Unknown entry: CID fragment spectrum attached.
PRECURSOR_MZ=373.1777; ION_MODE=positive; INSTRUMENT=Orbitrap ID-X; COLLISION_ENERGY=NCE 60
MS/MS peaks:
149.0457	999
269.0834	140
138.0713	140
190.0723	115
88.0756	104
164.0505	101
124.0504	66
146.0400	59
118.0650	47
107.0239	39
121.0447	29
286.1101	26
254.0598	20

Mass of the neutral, [M+H]+ basis: 373.1777 - 1.0073 = 372.1704 Da
formula_candidates=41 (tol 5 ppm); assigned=C18H21FN6O2; error=-1.6 ppm; rdbe=11
What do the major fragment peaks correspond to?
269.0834 C14H10FN4O+, loss of C4H12N2O
190.0723 C8H8N5O+, loss of C10H14FNO
149.0457 C6H5N4O+, loss of C12H17FN2O
138.0713 C8H9FN+, loss of C10H13N5O2
88.0756 C4H10NO+, loss of C14H12FN5O
Observed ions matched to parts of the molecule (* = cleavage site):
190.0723 *C(*)CNc1nc2c(cnn2C)c(=O)[nH]1
149.0457 *c1nc2c(cnn2C)c(=O)[nH]1
138.0713 *NCC(*)c1ccc(F)cc1
88.0756 *N1CCOCC1
In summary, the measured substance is c1cc(F)ccc1C(CNc1nc2c(cnn2C)c(=O)[nH]1)N1CCOCC1, of composition C18H21FN6O2.
